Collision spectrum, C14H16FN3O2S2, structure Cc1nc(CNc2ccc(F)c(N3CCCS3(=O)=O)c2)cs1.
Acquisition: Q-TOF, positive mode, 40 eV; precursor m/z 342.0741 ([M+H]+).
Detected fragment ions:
70.9954 [28];
112.0221 [100];
114.0179 [5];
151.0676 [5] (C8H8FN2+);
175.0676 [3];
209.0550 [3] (C10H10FN2S+);
250.0819 [7] (C12H13FN3S+)
